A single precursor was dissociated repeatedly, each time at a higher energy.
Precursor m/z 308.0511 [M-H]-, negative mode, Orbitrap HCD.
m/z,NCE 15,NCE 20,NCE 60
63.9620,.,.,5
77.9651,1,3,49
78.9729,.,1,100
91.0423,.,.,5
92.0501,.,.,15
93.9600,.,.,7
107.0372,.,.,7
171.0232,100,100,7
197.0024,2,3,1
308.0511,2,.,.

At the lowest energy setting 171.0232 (C6H7N2O2S-) is the base peak; at the highest, 78.9729 (HNO2S-) is.
FRAGMENTS	171.0232 C6H7N2O2S-, 92.0501 C6H6N-, 78.9729 HNO2S-, 77.9651 NO2S-
FORMULA	C13H12FN3O3S
SMILES	NS(=O)(=O)c1ccc(NC(=O)Nc2ccc(F)cc2)cc1
